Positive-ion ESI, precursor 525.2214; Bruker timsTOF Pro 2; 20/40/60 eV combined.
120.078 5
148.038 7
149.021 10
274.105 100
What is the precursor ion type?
[2M+Na]+
From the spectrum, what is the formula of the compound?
C13H17NO4
Contained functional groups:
carboxylic acid; amide; furan
SMILES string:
Cc1ccc(C(=O)NC2(C(=O)O)CCCCC2)o1
